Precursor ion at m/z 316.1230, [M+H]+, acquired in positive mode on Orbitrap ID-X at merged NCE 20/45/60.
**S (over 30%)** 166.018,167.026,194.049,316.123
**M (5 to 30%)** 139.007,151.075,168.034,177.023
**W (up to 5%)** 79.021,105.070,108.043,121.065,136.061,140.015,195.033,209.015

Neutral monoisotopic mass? 315.1154. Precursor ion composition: C15H18N5OS+. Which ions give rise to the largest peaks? 194.049 C7H8N5S+, 167.026 C5H5N5S+, 166.018 C5H4N5S+. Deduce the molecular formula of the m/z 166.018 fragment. C5H4N5S+. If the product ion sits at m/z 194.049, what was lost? C8H10O. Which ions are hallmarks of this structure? 136.061 = protonated adenine. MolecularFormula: C15H17N5OS. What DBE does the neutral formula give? 10. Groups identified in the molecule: aniline nitrogen; thioether; benzene ring; imidazole; pyrimidine. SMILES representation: Cc1ccc(OCCSc2nc3ncnc(N)c3[nH]2)cc1C.
